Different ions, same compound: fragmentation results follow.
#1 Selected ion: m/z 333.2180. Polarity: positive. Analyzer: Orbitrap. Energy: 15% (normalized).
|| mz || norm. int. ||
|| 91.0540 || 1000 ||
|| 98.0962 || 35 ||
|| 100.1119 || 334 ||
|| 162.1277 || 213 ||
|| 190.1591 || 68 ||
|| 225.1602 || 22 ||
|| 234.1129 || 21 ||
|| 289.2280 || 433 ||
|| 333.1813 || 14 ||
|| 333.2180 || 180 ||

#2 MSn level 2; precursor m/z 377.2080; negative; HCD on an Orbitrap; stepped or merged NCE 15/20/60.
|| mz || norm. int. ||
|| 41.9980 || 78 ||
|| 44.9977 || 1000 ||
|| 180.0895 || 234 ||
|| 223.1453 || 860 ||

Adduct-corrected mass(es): 332.2107 from 333.2180 as [M+H]+; 332.2098 from 377.2080 as [M+HCOO]-.
Molecular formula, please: C19H28N2O3
Key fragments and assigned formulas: from the [M+HCOO]- precursor, 223.1453 C12H19N2O2-; 44.9977 CHO2-; 41.9980 CNO-
Elucidated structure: CC(C)C(NC(=O)OCc1ccccc1)C(=O)NC1CCCCC1
